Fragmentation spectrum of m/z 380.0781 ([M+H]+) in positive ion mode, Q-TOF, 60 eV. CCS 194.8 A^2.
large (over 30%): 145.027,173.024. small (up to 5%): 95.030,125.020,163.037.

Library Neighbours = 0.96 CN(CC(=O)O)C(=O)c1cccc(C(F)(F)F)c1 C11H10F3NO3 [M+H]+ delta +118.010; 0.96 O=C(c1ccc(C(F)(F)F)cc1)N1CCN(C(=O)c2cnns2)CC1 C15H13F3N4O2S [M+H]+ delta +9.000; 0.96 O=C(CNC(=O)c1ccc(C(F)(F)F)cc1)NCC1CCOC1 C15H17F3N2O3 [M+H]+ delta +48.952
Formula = C15H16F3NO5S
Precursor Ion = C15H17F3NO5S+
Groups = ester, amide, sulfone, methoxy, benzene ring, trifluoromethyl
Smiles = COC(=O)C1(NC(=O)c2ccc(C(F)(F)F)cc2)CCS(=O)(=O)CC1
